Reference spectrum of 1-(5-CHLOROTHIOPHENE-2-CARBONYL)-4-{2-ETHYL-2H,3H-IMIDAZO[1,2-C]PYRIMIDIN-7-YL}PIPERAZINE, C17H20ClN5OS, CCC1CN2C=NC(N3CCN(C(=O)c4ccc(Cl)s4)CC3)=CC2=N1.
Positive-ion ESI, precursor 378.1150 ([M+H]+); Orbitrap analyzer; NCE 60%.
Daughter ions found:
m/z	55.054	70.065	144.951	150.037	166.098	191.129	214.009	378.115
Relative intensity	0.04	0.23	1.00	0.04	0.10	0.12	0.86	0.19
ion	C4H7+	C4H8N+	C5H2ClOS+	C8H8NS+	C8H12N3O+	C10H15N4+	C9H9ClNOS+	C17H21ClN5OS+
